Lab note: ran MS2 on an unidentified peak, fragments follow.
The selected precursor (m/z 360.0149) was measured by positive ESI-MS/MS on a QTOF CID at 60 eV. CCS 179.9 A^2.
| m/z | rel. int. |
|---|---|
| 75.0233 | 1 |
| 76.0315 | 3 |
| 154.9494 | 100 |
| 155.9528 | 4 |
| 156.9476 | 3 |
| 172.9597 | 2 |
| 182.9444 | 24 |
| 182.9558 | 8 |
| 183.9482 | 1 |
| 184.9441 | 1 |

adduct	[M+H]+
formula	C16H11BrFN3O
name	3-bromo-N-[1-(2-fluorophenyl)-1H-pyrazol-4-yl]benzamide
smiles	O=C(Nc1cnn(-c2ccccc2F)c1)c1cccc(Br)c1
